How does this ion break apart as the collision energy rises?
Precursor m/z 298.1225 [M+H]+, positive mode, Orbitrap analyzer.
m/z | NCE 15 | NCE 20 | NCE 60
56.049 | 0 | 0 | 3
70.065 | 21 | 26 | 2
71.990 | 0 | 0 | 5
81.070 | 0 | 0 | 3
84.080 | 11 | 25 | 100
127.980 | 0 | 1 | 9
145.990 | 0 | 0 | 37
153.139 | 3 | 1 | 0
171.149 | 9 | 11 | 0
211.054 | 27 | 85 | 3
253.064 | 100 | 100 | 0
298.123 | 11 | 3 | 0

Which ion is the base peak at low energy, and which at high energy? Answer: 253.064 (C11H13N2O3S+) and 84.080 (C5H10N+), respectively.
Q: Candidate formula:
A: C13H19N3O3S
Q: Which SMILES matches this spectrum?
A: CCNC(=O)CC1CCCCN1C(=O)c1csc(=O)[nH]1
